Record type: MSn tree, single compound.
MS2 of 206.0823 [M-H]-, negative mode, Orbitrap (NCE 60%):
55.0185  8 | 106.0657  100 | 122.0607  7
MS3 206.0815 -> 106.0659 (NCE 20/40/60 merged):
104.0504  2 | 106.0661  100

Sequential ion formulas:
C11H12NO3- -(C4H4O3)-> C7H8N-
From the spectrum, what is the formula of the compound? C11H13NO3
Annotation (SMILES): CCC(=O)Nc1ccc(C)cc1C(=O)O
